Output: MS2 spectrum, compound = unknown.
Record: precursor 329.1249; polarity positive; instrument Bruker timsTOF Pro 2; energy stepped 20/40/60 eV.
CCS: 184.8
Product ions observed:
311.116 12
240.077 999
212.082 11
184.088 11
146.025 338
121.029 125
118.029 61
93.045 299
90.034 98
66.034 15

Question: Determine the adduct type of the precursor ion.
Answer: [M+H]+
Question: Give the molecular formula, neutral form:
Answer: C16H16N4O4
Question: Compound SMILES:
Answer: c1cc(NC(=O)c2ccnc(C)n2)ccc1C(=O)NCCC(=O)O
Question: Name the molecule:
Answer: 3-{[4-(2-methylpyrimidine-4-amido)phenyl]formamido}propanoic acid
